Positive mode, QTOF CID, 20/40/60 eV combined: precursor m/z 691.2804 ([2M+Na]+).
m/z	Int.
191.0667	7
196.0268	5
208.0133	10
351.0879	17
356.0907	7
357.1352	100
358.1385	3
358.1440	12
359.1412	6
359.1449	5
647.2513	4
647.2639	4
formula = C16H22N4O2S
